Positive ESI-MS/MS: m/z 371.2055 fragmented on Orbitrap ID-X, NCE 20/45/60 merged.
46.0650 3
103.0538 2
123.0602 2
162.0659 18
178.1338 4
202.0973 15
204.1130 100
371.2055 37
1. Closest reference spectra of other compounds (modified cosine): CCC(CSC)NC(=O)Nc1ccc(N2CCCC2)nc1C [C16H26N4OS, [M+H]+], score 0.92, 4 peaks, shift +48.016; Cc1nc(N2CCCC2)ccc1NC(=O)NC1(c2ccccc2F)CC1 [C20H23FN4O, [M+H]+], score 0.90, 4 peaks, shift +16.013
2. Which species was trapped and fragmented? [M+H]+
3. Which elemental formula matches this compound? C18H25F3N4O
4. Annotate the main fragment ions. 204.1130 C11H14N3O+; 202.0973 C11H12N3O+; 162.0659 C8H8N3O+
5. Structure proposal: O=C(NCc1ccnc(N2CCCC2)c1)NC1CCC(C(F)(F)F)CC1
